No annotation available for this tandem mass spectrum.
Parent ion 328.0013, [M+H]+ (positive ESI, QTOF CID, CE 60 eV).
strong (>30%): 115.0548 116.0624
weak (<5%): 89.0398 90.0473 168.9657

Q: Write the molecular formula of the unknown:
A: C13H14BrNO2S
Q: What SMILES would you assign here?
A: C#CCN(C)S(=O)(=O)C1CC1c1ccccc1Br
